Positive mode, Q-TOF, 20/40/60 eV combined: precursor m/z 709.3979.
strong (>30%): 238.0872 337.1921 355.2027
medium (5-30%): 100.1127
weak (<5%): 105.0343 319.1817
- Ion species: [2M+H]+
- Which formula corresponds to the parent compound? C21H26N2O3
- Report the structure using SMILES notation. CCN(CC(C)(C)O)C(=O)c1ccc(C)c(NC(=O)c2ccccc2)c1
